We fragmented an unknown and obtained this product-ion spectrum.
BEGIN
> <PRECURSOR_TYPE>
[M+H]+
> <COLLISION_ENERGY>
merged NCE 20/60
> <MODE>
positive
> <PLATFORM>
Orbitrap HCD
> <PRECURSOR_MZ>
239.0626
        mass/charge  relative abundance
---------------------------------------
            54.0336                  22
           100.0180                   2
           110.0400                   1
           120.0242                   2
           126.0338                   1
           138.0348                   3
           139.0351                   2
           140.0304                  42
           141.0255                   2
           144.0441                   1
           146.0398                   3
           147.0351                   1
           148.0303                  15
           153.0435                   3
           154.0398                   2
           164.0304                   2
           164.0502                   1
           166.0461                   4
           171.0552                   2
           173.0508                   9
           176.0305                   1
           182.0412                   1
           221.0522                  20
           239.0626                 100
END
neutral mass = 238.0554
precursor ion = C11H9F2N2O2+
neutral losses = H2O (water) to 221.0522
formula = C11H8F2N2O2
smiles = Cc1cn(-c2c(F)cccc2F)nc1C(=O)O
